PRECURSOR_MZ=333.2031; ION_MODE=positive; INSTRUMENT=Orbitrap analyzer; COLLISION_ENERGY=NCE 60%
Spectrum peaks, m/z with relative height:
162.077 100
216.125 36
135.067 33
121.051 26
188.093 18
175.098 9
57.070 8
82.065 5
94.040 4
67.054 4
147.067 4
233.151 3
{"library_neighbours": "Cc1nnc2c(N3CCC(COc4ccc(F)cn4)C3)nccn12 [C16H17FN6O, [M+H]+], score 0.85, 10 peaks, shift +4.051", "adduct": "[M+H]+", "neutral_mass": "332.1961", "formula": "C16H24N6O2", "precursor_ion": "C16H25N6O2+", "fragments": "216.125 C11H14N5+, 188.093 C9H10N5+, 175.098 C9H11N4+, 162.077 C7H8N5+, 135.067 C6H7N4+, 121.051 C5H5N4+, 82.065 C5H8N+, 57.070 C4H9+", "groups": "carbamate; piperidine", "smiles": "Cc1nnc2c(N3CCC(NC(=O)OC(C)(C)C)CC3)nccn12"}
